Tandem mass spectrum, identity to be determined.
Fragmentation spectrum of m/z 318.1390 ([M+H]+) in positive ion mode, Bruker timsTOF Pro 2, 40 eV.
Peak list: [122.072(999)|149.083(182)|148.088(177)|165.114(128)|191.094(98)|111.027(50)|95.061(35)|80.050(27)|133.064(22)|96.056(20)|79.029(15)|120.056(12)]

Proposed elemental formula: C15H19N5OS. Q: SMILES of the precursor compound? O=C(NCCc1cccs1)N1CCN(c2ncccn2)CC1.
